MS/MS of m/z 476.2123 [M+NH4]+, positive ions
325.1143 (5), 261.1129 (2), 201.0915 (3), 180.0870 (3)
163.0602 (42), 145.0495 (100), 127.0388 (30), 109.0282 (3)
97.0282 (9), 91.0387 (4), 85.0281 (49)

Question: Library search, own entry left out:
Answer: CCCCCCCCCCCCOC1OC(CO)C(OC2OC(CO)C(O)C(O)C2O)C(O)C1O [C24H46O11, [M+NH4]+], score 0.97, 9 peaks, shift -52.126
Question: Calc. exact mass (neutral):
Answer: 458.1788
Question: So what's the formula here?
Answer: C21H30O11
Question: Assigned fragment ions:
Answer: 163.0602 C6H11O5+; 145.0495 C6H9O4+; 127.0388 C6H7O3+; 97.0282 C5H5O2+; 85.0281 C4H5O2+
Question: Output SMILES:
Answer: C=CCc1ccc(OC2OC(COC3OC(CO)C(O)C(O)C3O)C(O)C(O)C2O)cc1
Question: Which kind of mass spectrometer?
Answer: Orbitrap ID-X
Question: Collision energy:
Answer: 20% (normalized)
